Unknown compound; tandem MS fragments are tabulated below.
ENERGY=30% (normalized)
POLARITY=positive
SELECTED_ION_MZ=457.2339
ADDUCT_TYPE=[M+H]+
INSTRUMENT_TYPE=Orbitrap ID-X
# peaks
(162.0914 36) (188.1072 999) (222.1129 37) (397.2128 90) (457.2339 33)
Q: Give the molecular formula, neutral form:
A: C25H32N2O6
Q: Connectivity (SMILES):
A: CCC12C=CCN3CCC4(c5ccc(OC)cc5N(C)C4C(O)(C(=O)OC)C1OC(C)=O)C32
Q: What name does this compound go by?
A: Vindoline
